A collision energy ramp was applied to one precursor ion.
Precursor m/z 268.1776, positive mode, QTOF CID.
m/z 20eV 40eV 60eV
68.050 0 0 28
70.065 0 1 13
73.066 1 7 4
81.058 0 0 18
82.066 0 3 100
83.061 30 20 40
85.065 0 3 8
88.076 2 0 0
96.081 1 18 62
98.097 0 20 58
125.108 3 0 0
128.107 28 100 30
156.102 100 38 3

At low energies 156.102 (C8H14NO2+) dominates the spectrum; 82.066 (C5H8N+) does so at high energies.
Adduct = [M+H]+
Fragments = 156.102 C8H14NO2+, 128.107 C7H14NO+, 98.097 C6H12N+, 96.081 C6H10N+, 82.066 C5H8N+, 81.058 C5H7N+, 70.065 C4H8N+, 68.050 C4H6N+
Formula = C12H21N5O2
Smiles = COC(=O)C(C)N(Cc1nnnn1C(C)C)C1CC1
